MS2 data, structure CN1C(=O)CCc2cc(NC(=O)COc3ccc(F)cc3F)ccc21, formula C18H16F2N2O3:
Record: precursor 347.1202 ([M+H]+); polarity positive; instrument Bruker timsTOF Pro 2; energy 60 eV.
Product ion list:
strong (>30%): 133.0765 [C8H9N2+] 160.0765 161.0717 174.0795 175.0874 176.0945 [C10H12N2O+] 202.0743 217.0978
medium (5-30%): 132.0812 [C9H10N+] 147.0682 [C9H9NO+] 147.0923 189.1032
